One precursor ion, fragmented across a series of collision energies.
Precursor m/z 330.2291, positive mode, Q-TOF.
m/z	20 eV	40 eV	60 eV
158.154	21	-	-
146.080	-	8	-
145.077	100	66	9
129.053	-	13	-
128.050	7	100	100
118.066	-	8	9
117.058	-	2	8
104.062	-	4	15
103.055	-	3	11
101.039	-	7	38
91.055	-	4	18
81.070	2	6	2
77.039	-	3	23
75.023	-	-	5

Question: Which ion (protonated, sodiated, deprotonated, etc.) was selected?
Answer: [M+H]+
Question: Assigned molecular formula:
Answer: C18H27N5O
Question: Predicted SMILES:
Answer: CC(NCC1CCCOC1C(C)C)c1ccc(-n2cnnn2)cc1
Question: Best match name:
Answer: {[2-(propan-2-yl)oxan-3-yl]methyl}({1-[4-(1H-1,2,3,4-tetrazol-1-yl)phenyl]ethyl})amine
